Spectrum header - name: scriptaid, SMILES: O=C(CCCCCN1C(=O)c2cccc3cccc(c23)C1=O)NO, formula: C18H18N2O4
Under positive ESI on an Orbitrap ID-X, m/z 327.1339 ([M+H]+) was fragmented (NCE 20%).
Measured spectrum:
picco 294.1126 int. 1.00 [C18H16NO3+]; picco 198.0550 int. 0.72 [C12H8NO2+]; picco 96.0807 int. 0.48 [C6H10N+]; picco 266.1176 int. 0.23 [C17H16NO2+]; picco 276.1021 int. 0.21 [C18H14NO2+]; picco 210.0553 int. 0.10 [C13H8NO2+]; picco 228.0658 int. 0.03
